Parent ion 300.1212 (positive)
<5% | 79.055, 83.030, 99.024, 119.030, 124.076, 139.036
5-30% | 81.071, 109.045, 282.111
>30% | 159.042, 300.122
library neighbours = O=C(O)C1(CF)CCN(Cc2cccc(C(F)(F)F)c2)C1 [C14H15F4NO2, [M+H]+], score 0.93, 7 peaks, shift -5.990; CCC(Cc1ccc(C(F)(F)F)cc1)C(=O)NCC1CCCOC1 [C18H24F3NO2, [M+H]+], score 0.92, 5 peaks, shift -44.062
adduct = [M+H]+
formula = C15H16F3NO2
smiles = O=C(O)C1CC2CCC1N2Cc1cccc(C(F)(F)F)c1
instrument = Bruker timsTOF Pro 2
collision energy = stepped 20/40/60 eV
ccs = 164.3
